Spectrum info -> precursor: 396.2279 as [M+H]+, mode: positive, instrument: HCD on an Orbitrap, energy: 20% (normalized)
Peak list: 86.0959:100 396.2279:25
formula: C23H29N3O3
groups: amide; tertiary amine; carbamate; benzene ring
smiles: CCOC(=O)Nc1ccc2c(c1)N(C(=O)CN(CC)CC)c1ccccc1CC2
name: CINPA1
